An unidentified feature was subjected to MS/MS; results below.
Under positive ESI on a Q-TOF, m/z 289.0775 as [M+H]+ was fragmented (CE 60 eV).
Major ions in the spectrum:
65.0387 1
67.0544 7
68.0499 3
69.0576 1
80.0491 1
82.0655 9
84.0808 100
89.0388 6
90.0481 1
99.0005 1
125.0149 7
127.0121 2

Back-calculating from [M+H]+, 289.0775 - 1.0073 yields a neutral mass of 288.0702 Da.
Elemental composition C12H17ClN2O2S (+1.0 ppm, RDBE 5), picked from 50 formulas within 10 ppm.
Peak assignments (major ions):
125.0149 C7H6Cl+, loss of C5H12N2O2S; chlorobenzyl
89.0388 C7H5+, loss of C5H13ClN2O2S
84.0808 C5H10N+, loss of C7H8ClNO2S; tetrahydropyridinium (piperidine type)
82.0655 C5H8N+, loss of C7H10ClNO2S
67.0544 C5H7+, loss of C7H11ClN2O2S
For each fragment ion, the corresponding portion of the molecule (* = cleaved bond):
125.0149 *c1ccc(Cl)cc1C
89.0388 *c1ccc(*)c(C)c1
84.0808 *C1CCCNC1
82.0655 *C1CCCNC1
Hence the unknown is Cc1cc(Cl)ccc1S(=O)(=O)NC1CCCNC1, corresponding to C12H17ClN2O2S.
